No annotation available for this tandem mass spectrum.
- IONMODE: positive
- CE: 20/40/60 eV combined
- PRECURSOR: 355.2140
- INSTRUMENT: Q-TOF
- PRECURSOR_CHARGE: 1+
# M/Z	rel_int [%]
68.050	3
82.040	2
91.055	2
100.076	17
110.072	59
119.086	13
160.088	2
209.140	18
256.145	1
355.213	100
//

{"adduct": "[M+H]+", "formula": "C20H26N4O2", "groups": "amide; methoxy; benzene ring; pyrrolidine", "smiles": "COC1CC(c2nnc3n2CCC3)N(C(=O)Cc2cc(C)ccc2C)C1"}
